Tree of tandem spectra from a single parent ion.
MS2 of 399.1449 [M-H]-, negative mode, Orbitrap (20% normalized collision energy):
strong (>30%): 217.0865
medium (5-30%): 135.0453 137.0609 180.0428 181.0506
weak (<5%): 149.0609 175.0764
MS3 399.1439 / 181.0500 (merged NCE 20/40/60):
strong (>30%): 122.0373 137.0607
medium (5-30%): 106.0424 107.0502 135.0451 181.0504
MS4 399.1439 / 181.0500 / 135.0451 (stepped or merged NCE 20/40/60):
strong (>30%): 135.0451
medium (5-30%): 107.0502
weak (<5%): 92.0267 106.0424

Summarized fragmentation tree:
C22H23O7-, minus C13H14O3 gives C9H9O4-, minus CH2O2 gives C8H7O2-
{"formula": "C22H24O7", "name": "Kasanosin C", "smiles": "CC=CC1=CC2=C(CO1)C(=O)C(C)(OC(=O)c1c(C)cc(O)cc1OC)C(O)C2"}
